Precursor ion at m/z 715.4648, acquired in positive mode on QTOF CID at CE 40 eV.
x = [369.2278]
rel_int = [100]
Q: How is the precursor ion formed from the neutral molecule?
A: [2M+Na]+
Q: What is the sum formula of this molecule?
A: C19H30N4O2
